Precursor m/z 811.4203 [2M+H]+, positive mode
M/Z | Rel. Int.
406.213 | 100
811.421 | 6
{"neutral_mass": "405.2052", "formula": "C24H27N3O3", "fragments": "406.213 C24H28N3O3+", "instrument": "Bruker timsTOF Pro 2", "collision_energy": "20 eV", "ccs": "277.3"}
